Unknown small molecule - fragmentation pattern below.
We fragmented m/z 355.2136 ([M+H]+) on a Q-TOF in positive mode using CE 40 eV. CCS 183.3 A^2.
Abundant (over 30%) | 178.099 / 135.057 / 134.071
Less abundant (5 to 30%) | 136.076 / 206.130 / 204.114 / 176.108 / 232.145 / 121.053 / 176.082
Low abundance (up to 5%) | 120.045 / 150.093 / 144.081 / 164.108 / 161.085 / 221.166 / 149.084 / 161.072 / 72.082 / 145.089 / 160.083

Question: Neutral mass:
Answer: 354.2056
Question: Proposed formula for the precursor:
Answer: C20H27N4O2+
Question: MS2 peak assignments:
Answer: 232.145 C13H18N3O+; 206.130 C11H16N3O+; 204.114 C11H14N3O+; 178.099 C9H12N3O+; 176.108 C11H14NO+; 136.076 C8H10NO+; 135.057 C7H7N2O+; 134.071 C7H8N3+
Question: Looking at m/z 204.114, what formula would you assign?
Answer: C11H14N3O+
Question: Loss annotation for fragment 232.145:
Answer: C7H9NO
Question: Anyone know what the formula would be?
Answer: C20H26N4O2
Question: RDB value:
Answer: 10
Question: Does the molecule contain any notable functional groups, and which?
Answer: amide; methoxy; aniline nitrogen; benzene ring; pyrazole
Question: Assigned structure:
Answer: COc1ccccc1N1CCC(C)N(C(=O)c2n[nH]c3c2CCC3)CC1
